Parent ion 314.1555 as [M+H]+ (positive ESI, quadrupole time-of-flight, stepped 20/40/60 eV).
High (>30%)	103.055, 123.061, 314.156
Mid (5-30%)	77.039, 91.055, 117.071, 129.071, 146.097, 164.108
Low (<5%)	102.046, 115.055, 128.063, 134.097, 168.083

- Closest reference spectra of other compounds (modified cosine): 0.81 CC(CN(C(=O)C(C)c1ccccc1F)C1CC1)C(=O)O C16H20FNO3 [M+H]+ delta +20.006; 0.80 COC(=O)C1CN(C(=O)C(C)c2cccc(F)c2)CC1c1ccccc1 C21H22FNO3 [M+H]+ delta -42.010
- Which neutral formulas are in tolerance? C11H22ClF2N5O (+0.4 ppm), C19H20FNO2 (+1.3 ppm), C16H21F2NO3 (-2.3 ppm), C14H21ClFN5 (+4.1 ppm), C12H25FNO5P (+8.9 ppm); 30 CHNOPSFCl formulas within 10 ppm
- Composition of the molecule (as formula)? C19H20FNO2
- Best-matching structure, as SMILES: CC(C(=O)N1CC(CO)(c2ccccc2)C1)c1ccccc1F
- What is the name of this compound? 2-(2-fluorophenyl)-1-[3-(hydroxymethyl)-3-phenylazetidin-1-yl]propan-1-one
